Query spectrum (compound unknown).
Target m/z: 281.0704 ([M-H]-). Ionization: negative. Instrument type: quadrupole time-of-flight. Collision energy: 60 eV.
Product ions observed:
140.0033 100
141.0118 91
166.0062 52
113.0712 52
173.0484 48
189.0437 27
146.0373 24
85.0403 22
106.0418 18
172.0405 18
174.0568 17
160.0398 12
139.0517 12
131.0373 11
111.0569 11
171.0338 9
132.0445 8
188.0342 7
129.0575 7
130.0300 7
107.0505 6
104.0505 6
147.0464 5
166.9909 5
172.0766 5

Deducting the [M-H]- adduct from the precursor gives 281.0704 + 1.0073 = 282.0777 Da.
Formula: C13H15ClN2O3, +2.0 ppm, RDBE 7 (one of 34 candidates at 10 ppm).
Major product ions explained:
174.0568 C10H8NO2-, loss of C3H6ClNO
172.0405 C10H6NO2-, loss of C3H8ClNO
166.0062 C8H5ClNO-, loss of C5H9NO2
141.0118 C7H6ClO-, loss of C6H8N2O2
140.0033 C7H5ClO-, loss of C6H9N2O2
113.0712 C5H9N2O-, loss of C8H5ClO2
85.0403 C3H5N2O-, loss of C10H9ClO2
Fragment-to-structure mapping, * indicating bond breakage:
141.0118 *c1cc(Cl)c(O)cc1C
140.0033 *c1cc(Cl)c(O)cc1C
113.0712 *N1CCCC1C(N)=O
Hence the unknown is Cc1cc(O)c(Cl)cc1C(=O)N1CCCC1C(N)=O, corresponding to C13H15ClN2O3.
